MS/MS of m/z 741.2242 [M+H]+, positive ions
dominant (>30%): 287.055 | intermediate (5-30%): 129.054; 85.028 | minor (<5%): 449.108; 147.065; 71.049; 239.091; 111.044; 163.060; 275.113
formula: C33H40O19
precursor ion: C33H41O19+
fragments: 449.108 C21H21O11+, 287.055 C15H11O6+, 147.065 C6H11O4+, 129.054 C6H9O3+, 85.028 C4H5O2+
class: Flavonoids / Flavonoid glycosides
np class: Shikimates and Phenylpropanoids; Flavonoids; Flavonols
name: Clitorin
smiles: CC1OC(OCC2OC(Oc3c(-c4ccc(O)cc4)oc4cc(O)cc(O)c4c3=O)C(OC3OC(C)C(O)C(O)C3O)C(O)C2O)C(O)C(O)C1O
instrument: Orbitrap ID-X
collision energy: 20% (normalized)
